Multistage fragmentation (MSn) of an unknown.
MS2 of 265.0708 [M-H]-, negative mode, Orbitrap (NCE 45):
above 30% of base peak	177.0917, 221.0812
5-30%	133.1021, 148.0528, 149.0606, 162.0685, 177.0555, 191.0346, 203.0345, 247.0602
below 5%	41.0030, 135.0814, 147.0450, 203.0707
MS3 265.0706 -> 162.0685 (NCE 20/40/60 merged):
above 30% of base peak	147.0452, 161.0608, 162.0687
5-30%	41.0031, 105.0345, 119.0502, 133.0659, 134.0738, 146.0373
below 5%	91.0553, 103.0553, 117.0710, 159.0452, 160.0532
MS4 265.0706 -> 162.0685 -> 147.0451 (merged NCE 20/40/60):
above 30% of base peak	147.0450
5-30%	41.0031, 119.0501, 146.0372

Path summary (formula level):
C13H13O6- -(C3H3O4)-> C10H10O2- -(CH3)-> C9H7O2-
Q: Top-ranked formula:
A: C13H14O6
Q: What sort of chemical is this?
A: Benzene and substituted derivatives / Benzoic acids and derivatives
Q: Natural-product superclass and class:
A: Shikimates and Phenylpropanoids > Coumarins > Isocoumarins
Q: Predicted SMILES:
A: Cc1c(O)c(C(=O)O)c(O)c2c1C(C)C(C)OC2=O
Q: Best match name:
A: Dihydrocitrinone
